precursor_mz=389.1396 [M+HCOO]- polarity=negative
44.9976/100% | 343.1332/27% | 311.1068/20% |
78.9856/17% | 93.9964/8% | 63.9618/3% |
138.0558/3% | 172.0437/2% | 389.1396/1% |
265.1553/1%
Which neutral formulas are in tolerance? C16H26ClN2O2P (-1.9 ppm), C11H20F4N6S (+2.2 ppm), C15H24N2O5S (+2.3 ppm); 35 CHNOPSFCl formulas within 5 ppm
Which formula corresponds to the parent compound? C15H24N2O5S
Precursor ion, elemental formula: C16H25N2O7S-
Major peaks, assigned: 343.1332 C15H23N2O5S-, 311.1068 C14H19N2O4S-, 93.9964 CH4NO2S-, 78.9856 CH3O2S-, 63.9618 O2S-
Neutral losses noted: CH2O2 (formic acid from the adduct) to 343.1332
Which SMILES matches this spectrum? COC1(CNC(=O)c2cc(C)oc2C)CCN(S(C)(=O)=O)CC1
Instrument: Orbitrap ID-X, MSn scans merged into one pseudo-MS2
CE: merged NCE 15/20/40/60
